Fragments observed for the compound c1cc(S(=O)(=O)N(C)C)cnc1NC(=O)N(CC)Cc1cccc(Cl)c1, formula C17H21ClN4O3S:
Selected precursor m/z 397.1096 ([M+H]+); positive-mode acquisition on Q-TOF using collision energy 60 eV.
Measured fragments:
{78.034 Th, 2; 89.039 Th, 11; 90.046 Th, 3; 99.001 Th, 4; 120.033 Th, 5; 121.040 Th, 4; 125.016 Th, 100; 137.036 Th, 2}
CCS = 195.5
